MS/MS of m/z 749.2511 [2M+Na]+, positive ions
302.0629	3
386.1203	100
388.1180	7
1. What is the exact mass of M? 363.1304
2. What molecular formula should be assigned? C19H22FNO3S
3. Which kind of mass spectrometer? Bruker timsTOF Pro 2
4. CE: 40 eV
5. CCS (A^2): 264.8
